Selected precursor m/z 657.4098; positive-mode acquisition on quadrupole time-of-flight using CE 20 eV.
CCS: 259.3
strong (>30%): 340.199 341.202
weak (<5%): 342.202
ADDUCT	[2M+Na]+
FORMULA	C18H27N3O2
